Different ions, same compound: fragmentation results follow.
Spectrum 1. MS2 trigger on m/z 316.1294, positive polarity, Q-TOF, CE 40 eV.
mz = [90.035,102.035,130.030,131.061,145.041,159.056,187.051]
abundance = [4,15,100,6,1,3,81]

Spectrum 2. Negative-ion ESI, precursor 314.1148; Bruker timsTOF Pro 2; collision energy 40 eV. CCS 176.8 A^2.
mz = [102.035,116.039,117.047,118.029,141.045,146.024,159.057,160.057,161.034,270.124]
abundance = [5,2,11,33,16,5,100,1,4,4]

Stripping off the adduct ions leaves 315.1221 from 316.1294 as [M+H]+; 315.1221 from 314.1148 as [M-H]-.
1. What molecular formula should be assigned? C16H17N3O4
2. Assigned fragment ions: from the [M+H]+ precursor, 187.051 C10H7N2O2+, 131.061 C8H7N2+, 130.030 C8H4NO+, 102.035 C7H4N+, 90.035 C6H4N+
3. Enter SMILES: Cc1noc(-c2ccccc2C(=O)N2CCCC(C(=O)O)C2)n1
